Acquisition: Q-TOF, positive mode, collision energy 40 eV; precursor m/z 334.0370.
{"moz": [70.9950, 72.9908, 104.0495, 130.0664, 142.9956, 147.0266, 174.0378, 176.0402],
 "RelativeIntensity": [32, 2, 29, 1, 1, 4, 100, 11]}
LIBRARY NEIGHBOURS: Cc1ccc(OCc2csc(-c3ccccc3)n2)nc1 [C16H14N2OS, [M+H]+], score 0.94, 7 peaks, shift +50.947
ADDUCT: [M+H]+
NEUTRAL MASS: 333.0293
FORMULA: C16H12FNO2S2
SMILES: O=S(=O)(Cc1csc(-c2ccccc2)n1)c1ccc(F)cc1
